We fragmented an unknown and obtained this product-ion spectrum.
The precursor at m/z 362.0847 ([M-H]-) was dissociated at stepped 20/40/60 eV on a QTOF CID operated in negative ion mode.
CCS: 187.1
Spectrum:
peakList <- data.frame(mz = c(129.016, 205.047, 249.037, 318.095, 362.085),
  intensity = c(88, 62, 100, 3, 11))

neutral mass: 363.0918
precursor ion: C18H14F2NO5-
fragments: 205.047 C12H7F2O-; 129.016 C6H3F2O-
formula: C18H15F2NO5
rdbe: 11
smiles: O=C(O)C1COCCN1C(=O)c1ccc(Oc2ccc(F)c(F)c2)cc1
